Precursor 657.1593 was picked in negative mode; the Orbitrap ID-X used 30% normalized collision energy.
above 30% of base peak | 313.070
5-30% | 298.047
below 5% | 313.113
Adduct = [M+Cl]-
Formula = C29H34O15
Fragments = 298.047 C16H10O6-
Class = Flavonoids / Flavonoid glycosides
Np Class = Shikimates and Phenylpropanoids; Flavonoids
Smiles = COc1ccc(-c2cc(=O)c3c(O)c(OC)c(OC4OC(COC5OC(C)C(O)C(O)C5O)C(O)C(O)C4O)cc3o2)cc1
Name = Pectolinarin
